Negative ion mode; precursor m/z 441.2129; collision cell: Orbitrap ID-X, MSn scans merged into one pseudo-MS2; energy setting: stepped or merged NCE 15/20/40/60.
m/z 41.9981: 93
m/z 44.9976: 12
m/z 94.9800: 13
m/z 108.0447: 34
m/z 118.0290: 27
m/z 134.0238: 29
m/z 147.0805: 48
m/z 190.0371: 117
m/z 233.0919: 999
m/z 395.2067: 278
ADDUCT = [M+HCOO]-
FORMULA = C22H28N4O3
SMILES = CC(C)C(NC(=O)N1CCN(c2ccccc2)CC1)C(=O)Nc1ccc(O)cc1
